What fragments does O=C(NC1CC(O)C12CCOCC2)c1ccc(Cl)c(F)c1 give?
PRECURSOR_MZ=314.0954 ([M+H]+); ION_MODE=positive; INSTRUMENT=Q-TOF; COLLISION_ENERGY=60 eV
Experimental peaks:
LARGE, 30-100%:
128.9904 [C6H3ClF+] / 156.9856 [C7H3ClFO+]
MEDIUM, 5-30%:
77.0393 / 108.9841 [C6H2Cl+] / 156.9968
SMALL, 0-5%:
74.0155 [C6H2+] / 91.0543 [C7H7+] / 93.0141 [C6H2F+]
CCS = 169.7
